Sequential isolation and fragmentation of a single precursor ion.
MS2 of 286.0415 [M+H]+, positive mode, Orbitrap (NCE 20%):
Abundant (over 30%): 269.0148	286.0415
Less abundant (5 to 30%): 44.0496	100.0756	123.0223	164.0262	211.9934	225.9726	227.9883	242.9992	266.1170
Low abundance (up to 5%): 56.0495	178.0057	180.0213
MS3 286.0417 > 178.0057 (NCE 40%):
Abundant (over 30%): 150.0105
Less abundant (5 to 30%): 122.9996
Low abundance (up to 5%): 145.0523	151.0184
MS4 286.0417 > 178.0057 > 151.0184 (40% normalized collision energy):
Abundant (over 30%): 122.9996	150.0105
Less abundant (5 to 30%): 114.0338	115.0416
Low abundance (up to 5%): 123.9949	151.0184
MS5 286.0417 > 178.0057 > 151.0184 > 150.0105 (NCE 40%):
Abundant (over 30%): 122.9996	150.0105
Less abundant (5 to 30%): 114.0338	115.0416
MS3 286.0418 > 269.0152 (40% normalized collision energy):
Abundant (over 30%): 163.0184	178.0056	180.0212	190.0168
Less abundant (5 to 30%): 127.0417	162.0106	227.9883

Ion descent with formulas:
C11H13ClN3O2S+ -(H3N)-> C11H10ClN2O2S+
From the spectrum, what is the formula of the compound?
C11H12ClN3O2S
Molecule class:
Organoheterocyclic compounds / Isoquinolines and derivatives
Please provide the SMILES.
NCCNS(=O)(=O)c1ccc(Cl)c2ccncc12
